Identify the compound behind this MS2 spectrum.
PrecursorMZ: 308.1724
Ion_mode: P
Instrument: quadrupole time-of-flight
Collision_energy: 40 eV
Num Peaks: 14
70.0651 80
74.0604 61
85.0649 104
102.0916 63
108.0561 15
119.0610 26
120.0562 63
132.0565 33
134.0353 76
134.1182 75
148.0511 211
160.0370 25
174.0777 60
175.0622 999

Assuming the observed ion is [M+H]+, M is 308.1724 - 1.0073 = 307.1651 Da.
My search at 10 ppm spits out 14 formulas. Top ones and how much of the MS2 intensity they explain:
C14H21N5O3 +2.2 ppm, 100%
C12H26N3O4P -3.2 ppm, 79%
C12H18FN9 -5.8 ppm, 96%
C14H21F4N3 -6.6 ppm, 83%
m/z 134.1182 -> C6H16NO2+ (from C14H21N5O3); no match within C12H18FN9.
Best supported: C14H21N5O3, mass error +2.2 ppm, RDBE 7.
Fragment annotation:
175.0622 C8H7N4O+, loss of C6H15NO2
148.0511 C7H6N3O+, loss of C7H16N2O2
134.1182 C6H16NO2+, loss of C8H6N4O
85.0649 C5H9O+, loss of C9H13N5O2
70.0651 C4H8N+, loss of C10H14N4O3
Fragment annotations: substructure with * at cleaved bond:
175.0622 *C(=O)c1c[nH]nc1-c1cnn(C)c1
134.1182 *NC(CCOC)COC
Assigned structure COCCC(COC)NC(=O)c1c[nH]nc1-c1cnn(C)c1; molecular formula C14H21N5O3.
